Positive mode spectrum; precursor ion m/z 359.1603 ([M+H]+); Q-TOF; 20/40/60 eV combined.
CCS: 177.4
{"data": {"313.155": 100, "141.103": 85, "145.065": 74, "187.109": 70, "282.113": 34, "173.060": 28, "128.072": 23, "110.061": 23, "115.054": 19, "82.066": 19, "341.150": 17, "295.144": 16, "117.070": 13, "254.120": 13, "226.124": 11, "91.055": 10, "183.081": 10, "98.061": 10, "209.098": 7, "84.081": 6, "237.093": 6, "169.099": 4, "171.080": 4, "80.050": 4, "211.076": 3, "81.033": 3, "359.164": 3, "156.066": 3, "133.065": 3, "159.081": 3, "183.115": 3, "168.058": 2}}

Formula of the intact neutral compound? C19H22N2O5
Losses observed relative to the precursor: CH2O2 (formic acid (or H2O + CO)) to 313.155
Translate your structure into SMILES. O=C(O)C1CCC(C(=O)NC)CN1C(=O)Cc1coc2ccc(C)cc12
